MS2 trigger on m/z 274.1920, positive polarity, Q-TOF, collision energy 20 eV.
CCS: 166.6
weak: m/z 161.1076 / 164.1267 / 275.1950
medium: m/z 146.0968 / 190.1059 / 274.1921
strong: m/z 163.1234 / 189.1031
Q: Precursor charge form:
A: [M+H]+
Q: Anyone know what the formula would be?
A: C16H23N3O
Q: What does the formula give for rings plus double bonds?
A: 7
Q: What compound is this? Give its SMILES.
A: O=C(NC1CCCC1)N1CCC(c2ccccn2)CC1
